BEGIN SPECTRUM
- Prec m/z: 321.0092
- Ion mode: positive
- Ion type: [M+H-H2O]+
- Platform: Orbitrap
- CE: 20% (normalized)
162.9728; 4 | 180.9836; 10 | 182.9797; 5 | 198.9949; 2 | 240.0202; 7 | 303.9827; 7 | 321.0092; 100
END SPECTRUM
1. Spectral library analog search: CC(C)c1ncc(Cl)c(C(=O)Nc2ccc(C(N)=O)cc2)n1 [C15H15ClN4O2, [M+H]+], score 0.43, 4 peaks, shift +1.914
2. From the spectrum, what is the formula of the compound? C14H11ClN2O4S
3. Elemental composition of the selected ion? C14H10ClN2O3S+
4. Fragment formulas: 303.9827 C14H7ClNO3S+; 240.0202 C14H7ClNO+
5. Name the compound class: Isoindolines
6. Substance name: chlorthalidone
7. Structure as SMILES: c1cccc2c1C(=O)NC2(O)c1ccc(Cl)c(S(N)(=O)=O)c1
